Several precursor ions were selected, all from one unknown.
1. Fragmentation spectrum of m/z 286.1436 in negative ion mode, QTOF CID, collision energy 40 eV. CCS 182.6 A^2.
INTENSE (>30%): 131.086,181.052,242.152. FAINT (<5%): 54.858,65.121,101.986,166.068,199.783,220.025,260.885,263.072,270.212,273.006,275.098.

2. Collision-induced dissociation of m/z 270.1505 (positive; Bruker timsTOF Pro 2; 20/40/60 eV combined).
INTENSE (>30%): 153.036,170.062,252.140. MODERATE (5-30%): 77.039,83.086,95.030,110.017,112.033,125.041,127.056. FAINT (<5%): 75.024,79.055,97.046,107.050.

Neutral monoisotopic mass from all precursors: 287.1509 from 286.1436 as [M-H]-, 287.1538 from 270.1505 as [M+H-H2O]+.
1. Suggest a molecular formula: C17H21NO3
2. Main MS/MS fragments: from the [M+H-H2O]+ precursor, 252.140 C17H18NO+, 170.062 C11H8NO+, 153.036 C11H5O+, 127.056 C10H7+, 112.033 C9H4+
3. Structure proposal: O=C(O)C1CCCN(C(=O)C2(Cc3ccccc3)CC2)C1
